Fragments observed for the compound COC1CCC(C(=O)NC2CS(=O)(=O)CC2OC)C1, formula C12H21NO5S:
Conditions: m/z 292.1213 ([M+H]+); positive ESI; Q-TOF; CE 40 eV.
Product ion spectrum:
65.0371[3] = C5H5+;67.0541[100] = C5H7+;85.0641[2] = C5H9O+;95.0503[28] = C6H7O+;97.0329[6];123.0424[2] = C7H7O2+;123.0643[4];125.0245[3];166.0555[24];168.0468[3] = C8H10NOS+;168.1376[2] = C10H18NO+
